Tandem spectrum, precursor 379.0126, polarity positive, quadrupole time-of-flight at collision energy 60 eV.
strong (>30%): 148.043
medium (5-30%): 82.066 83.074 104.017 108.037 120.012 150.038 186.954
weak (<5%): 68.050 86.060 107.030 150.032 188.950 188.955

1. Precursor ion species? [M+H]+
2. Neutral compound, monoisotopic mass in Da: 378.0049
3. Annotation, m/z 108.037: C7H5F+
4. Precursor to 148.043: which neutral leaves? C8H7BrFNO
5. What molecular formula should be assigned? C13H16BrFN2O3S
6. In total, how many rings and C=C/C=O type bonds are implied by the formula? 6
7. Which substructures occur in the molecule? amide; tertiary amine; benzene ring; aryl fluoride; aryl bromide
8. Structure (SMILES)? O=C(CN1CCS(=O)(=O)CC1)NCc1cc(Br)ccc1F
9. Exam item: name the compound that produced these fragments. N-[(5-bromo-2-fluorophenyl)methyl]-2-(1,1-dioxo-1lambda6-thiomorpholin-4-yl)acetamide
